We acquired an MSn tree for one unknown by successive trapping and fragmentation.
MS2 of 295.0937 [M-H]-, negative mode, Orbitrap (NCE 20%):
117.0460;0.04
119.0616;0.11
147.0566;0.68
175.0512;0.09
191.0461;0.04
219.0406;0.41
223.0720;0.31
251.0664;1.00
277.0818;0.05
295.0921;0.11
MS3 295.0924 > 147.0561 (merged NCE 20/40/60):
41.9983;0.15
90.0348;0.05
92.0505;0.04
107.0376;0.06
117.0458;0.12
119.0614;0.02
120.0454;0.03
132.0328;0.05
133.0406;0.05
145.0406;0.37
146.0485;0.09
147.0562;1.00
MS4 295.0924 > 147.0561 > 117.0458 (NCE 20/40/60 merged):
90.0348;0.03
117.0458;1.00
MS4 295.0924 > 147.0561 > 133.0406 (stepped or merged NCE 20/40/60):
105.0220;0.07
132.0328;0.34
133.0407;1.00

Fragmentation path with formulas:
C13H15N2O6- -(C5H8O5)-> C8H7N2O- -(CH2O)-> C7H5N2-
C13H15N2O6- -(C5H8O5)-> C8H7N2O- -(CH2)-> C7H5N2O-
formula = C13H16N2O6
name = N--Formylantimycic acid methyl ester
smiles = COC(=O)C(NC(=O)c1cccc(NC=O)c1O)C(C)O
